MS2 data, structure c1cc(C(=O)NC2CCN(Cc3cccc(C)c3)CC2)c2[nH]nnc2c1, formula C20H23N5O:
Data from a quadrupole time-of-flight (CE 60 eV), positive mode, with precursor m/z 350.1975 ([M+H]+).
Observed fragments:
146.0357=2%; 105.0702=100%; 103.0547=13%; 82.0661=4%; 79.0549=15%; 77.0393=17%
